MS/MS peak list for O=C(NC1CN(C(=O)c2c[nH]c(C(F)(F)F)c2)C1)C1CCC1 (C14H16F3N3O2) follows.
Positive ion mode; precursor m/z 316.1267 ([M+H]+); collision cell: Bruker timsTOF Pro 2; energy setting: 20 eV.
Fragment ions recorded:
316.1281 <100.0> "C14H17F3N3O2+"
235.0704 <66.9>
162.0165 <23.4> "C6H3F3NO+"
155.1186 <19.7> "C8H15N2O+"
156.1025 <16.5>
138.0919 <9.9> "C8H12NO+"
234.0850 <9.0> "C9H11F3N3O+"
179.0434 <4.0> "C6H6F3N2O+"
